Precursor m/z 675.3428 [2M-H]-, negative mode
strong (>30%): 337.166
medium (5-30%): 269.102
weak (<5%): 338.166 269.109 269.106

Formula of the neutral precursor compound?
C19H22N4O2
Key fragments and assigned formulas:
337.166 C19H21N4O2-
Please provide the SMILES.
n1(C)cccc1CNC(=O)c1ccc2c(c1)[nH]c(=O)n2C1CCCC1
Instrument:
Bruker timsTOF Pro 2
Which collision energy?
20/40/60 eV combined
Collision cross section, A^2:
260.9
